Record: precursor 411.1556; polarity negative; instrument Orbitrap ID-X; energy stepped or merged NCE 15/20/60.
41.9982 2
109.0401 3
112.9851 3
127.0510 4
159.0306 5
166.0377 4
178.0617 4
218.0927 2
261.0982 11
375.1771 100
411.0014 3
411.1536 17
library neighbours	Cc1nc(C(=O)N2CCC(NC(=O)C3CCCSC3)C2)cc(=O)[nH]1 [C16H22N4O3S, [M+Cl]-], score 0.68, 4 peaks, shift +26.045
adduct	[M+Cl]-
neutral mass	376.1859
formula	C17H24N6O4
diagnostic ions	41.9982 = cyanate
smiles	Cn1cncc1CC(NC(=O)C1CCC(=O)N1)C(=O)N1CCCC1C(N)=O
